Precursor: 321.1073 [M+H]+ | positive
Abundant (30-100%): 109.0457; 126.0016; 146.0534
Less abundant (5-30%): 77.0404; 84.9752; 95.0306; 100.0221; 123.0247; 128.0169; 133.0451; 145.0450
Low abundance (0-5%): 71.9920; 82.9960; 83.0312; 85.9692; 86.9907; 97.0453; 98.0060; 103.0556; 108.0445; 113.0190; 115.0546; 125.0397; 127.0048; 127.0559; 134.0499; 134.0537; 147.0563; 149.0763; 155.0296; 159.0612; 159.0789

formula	C16H17FN2O2S
precursor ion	C16H18FN2O2S+
diagnostic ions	109.0457 = fluorobenzyl
smiles	s1cc(C(=O)NCC2CCOC2c2ccc(F)cc2)c(C)n1
instrument	Bruker timsTOF Pro 2
collision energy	60 eV
ccs	172.3
